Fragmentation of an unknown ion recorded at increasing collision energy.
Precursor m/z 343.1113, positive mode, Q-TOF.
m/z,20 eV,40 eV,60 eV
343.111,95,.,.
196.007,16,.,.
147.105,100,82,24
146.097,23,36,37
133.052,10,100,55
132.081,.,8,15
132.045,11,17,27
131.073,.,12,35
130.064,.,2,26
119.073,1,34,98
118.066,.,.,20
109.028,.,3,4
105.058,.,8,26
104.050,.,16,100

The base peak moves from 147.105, C10H13N+, at the lowest energy to 104.050, C7H6N+, at the highest.
ADDUCT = [M+H]+
FRAGMENTS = 196.007 C8H6NO3S+, 147.105 C10H13N+, 146.097 C10H12N+, 133.052 C8H7NO+, 132.081 C9H10N+, 132.045 C8H6NO+, 131.073 C9H9N+, 130.064 C9H8N+
FORMULA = C18H18N2O3S
SMILES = c1ccc(NS(=O)(=O)c2ccc3c(c2)CC(=O)N3)c2c1CCCC2
